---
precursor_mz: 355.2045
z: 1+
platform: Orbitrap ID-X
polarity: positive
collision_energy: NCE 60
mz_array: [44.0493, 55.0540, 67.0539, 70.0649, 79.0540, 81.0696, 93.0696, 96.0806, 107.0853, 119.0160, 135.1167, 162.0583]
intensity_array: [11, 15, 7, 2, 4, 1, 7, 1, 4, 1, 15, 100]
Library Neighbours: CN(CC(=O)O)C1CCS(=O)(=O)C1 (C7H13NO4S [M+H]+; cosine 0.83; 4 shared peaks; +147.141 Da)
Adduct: [M+H]+
Formula: C18H30N2O3S
Fragments: 162.0583 C6H12NO2S+, 135.1167 C10H15+, 107.0853 C8H11+, 93.0696 C7H9+, 79.0540 C6H7+, 67.0539 C5H7+, 55.0540 C4H7+, 44.0493 C2H6N+
Groups: amide, sulfone, tertiary amine
Smiles: CN(CC(=O)N(C)C1C2CC3CC(C2)CC1C3)C1CCS(=O)(=O)C1
